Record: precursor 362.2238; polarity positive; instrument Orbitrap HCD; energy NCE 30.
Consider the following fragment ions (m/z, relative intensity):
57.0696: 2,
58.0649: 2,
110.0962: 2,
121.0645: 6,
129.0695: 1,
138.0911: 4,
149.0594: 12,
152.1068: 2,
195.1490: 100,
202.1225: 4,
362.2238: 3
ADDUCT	[M+H]+
CANDIDATE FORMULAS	C20H28FN3O2 (-0.1 ppm), C17H32ClF4N (+1.6 ppm), C15H29ClFN7 (+2.3 ppm), C15H31N5O3S (+4.9 ppm); 16 CHNOPSFCl formulas within 5 ppm
FORMULA	C20H28FN3O2
FRAGMENTS	202.1225 C13H16NO+, 195.1490 C11H19N2O+, 138.0911 C8H12NO+, 121.0645 C8H9O+
RDBE	8
SMILES	C1CC(=O)N(C2CCN(C(C)C(=O)N(C)Cc3cccc(F)c3)CC2)C1
